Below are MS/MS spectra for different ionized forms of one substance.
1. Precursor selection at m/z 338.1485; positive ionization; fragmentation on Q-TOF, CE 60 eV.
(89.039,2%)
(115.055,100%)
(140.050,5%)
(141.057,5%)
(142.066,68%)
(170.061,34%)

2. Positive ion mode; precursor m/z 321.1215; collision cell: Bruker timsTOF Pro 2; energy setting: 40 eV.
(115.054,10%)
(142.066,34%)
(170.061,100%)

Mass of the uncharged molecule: 337.1412 from 338.1485 as [M+H]+; 337.1408 from 321.1215 as [M+H-NH3]+.
{"formula": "C17H18F3N3O", "fragments": "from the [M+H-NH3]+ precursor, 170.061 C11H8NO+; 142.066 C10H8N+", "smiles": "Cc1ccc2cccc(C(=O)N3CC(N)CCC3C(F)(F)F)c2n1", "name": "1-(2-methylquinoline-8-carbonyl)-6-(trifluoromethyl)piperidin-3-amine"}
